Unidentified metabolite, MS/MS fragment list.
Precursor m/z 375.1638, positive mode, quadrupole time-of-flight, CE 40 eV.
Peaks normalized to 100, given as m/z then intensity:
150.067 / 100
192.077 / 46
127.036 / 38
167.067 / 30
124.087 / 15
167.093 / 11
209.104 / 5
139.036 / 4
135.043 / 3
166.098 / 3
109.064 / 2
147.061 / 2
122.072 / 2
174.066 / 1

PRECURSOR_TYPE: [M+H]+
What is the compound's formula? C19H20F2N4O2
Annotation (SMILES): CC(=O)N(C)c1ccc(NC(=O)NC2(c3c(F)cccc3F)CCC2)cn1
